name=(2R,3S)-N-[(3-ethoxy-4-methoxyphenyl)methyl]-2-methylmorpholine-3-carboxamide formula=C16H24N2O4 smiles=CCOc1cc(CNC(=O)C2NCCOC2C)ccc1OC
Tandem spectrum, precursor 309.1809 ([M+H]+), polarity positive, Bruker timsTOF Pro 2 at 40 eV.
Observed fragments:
| mz | norm. int. | assignment |
| :-: | :-: | :-: |
| 94.042 | 47 | C6H6O+ |
| 100.077 | 67 | C5H10NO+ |
| 109.066 | 27 | C7H9O+ |
| 122.037 | 134 | C7H6O2+ |
| 137.061 | 999 | C8H9O2+ |
| 165.092 | 974 | C10H13O2+ |
